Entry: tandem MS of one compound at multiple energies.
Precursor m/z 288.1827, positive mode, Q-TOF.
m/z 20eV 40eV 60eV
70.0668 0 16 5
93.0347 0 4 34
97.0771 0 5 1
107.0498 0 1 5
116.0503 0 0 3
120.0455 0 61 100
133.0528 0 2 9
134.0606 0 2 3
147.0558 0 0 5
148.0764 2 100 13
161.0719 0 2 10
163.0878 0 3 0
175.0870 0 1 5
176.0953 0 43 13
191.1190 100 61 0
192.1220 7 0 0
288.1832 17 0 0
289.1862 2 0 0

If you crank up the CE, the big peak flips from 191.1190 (C11H15N2O+) to 120.0455 (C7H6NO+).
Adduct: [M+H]+
Fragments: 191.1190 C11H15N2O+; 148.0764 C9H10NO+; 120.0455 C7H6NO+; 93.0347 C6H5O+; 70.0668 C4H8N+
Formula: C15H21N5O
Smiles: Cc1nnc(CN2CCN(c3ccc(O)cc3)CC2)n1C
